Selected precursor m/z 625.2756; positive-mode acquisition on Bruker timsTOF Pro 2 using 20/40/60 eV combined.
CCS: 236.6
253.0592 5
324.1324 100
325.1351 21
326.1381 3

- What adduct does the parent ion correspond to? [2M+Na]+
- What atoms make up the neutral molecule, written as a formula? C16H19N3O3
- Give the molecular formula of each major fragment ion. 324.1324 C16H19N3NaO3+; 253.0592 C12H10N2NaO3+
- Enter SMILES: C=CCN(C)C(=O)Nc1c(C(=O)OCC)[nH]c2ccccc12
- What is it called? ethyl 3-{[methyl(prop-2-en-1-yl)carbamoyl]amino}-1H-indole-2-carboxylate
